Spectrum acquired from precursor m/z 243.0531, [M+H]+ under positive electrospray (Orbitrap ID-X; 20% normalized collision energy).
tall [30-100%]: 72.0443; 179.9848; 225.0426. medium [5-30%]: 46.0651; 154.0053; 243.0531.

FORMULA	C10H11ClN2O3
GROUPS	carboxylic acid, urea, benzene ring, aryl chloride
SMILES	CN(C)C(=O)Nc1ccc(Cl)c(C(=O)O)c1
